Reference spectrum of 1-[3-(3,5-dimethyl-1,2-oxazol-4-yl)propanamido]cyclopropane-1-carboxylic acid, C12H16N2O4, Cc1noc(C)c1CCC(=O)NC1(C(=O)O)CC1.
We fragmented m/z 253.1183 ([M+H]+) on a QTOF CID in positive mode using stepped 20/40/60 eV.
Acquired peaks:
(68.051,6)[C4H6N+] (102.056,15)[C4H8NO2+] (110.061,100)[C6H8NO+] (152.072,64)[C8H10NO2+] (170.082,17) (207.114,30)[C11H15N2O2+] (235.109,40)[C12H15N2O3+] (253.119,37)[C12H17N2O4+].
CCS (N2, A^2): 152.6
